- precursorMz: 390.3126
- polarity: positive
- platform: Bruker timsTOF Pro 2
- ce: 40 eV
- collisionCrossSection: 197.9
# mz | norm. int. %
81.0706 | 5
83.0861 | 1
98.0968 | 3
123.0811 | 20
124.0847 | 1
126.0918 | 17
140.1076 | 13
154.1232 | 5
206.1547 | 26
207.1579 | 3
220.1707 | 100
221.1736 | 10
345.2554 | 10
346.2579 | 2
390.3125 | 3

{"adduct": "[M+H]+", "neutral_mass": "389.3042", "formula": "C23H39N3O2", "rdbe": "6", "smiles": "CN(C)C1CCCC(C(=O)NC2CCC(NC(=O)C=C3CCCCC3)CC2)C1"}
